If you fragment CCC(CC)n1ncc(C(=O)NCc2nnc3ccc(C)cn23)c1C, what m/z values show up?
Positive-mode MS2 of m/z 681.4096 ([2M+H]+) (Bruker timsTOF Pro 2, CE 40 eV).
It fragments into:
DOMINANT (>30%)	341.2093 [C18H25N6O+]
INTERMEDIATE (5-30%)	146.0732 [C8H8N3+],179.1182 [C10H15N2O+]
MINOR (<5%)	109.0367
Collision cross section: 268.4
